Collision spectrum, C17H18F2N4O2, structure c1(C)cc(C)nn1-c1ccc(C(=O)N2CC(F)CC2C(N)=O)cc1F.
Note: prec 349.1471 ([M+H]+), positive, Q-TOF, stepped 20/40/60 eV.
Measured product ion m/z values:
high [above 30% of base peak]: [217.0781]
mid [5-30%]: [148.0563; 189.0825 [C11H10FN2+]; 349.1477 [C17H19F2N4O2+]]
low [below 5%]: [101.0391; 121.0454; 128.0500; 146.0515; 150.0595; 162.0714; 169.0765 [C11H9N2+]; 174.0586 [C10H7FN2+]; 188.0746 [C11H9FN2+]; 304.1262 [C16H16F2N3O+]; 332.1211 [C17H16F2N3O2+]]
Ion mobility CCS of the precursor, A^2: 184.9
